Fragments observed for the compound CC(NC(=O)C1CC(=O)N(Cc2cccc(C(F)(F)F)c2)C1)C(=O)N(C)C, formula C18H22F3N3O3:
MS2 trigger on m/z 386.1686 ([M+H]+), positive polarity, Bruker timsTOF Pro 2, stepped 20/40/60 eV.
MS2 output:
(159.042 100) "C8H6F3+"
(313.116 50) "C15H16F3N2O2+"
(341.110 23) "C16H16F3N2O3+"
(188.068 11) "C9H9F3N+"
(386.168 8) "C18H23F3N3O3+"
(242.079 8) "C12H11F3NO+"
(109.045 5) "C7H6F+"
(199.107 3) "C9H15N2O3+"
(126.055 3) "C6H8NO2+"
(141.051 3) "C8H7F2+"
CCS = 178.7
